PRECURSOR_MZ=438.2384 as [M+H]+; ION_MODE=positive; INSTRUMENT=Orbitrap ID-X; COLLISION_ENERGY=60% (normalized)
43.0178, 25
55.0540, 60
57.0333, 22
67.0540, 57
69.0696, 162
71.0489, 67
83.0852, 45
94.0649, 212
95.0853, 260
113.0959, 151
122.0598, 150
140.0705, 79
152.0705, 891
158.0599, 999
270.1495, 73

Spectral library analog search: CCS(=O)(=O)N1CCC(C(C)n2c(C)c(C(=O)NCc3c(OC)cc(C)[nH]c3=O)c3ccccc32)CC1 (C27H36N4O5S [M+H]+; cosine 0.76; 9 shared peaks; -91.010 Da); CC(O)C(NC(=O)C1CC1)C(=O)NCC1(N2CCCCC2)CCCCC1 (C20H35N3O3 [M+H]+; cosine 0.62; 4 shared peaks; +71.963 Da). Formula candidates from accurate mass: C25H31N3O4 (-0.8 ppm), C12H30F3N9O5 (-2.5 ppm), C21H38F2NO2PS (-4.0 ppm), C13H34F3N9S2 (-4.4 ppm); 50 CHNOPSFCl formulas within 5 ppm. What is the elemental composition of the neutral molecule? C25H31N3O4. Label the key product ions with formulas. 158.0599 C10H8NO+, 152.0705 C8H10NO2+, 140.0705 C7H10NO2+, 122.0598 C7H8NO+, 113.0959 C7H13O+, 95.0853 C7H11+, 94.0649 C6H8N+, 69.0696 C5H9+. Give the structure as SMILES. COc1cc(C)[nH]c(=O)c1CNC(=O)c1c(C)n(C(C)C2CCOCC2)c2ccccc12.
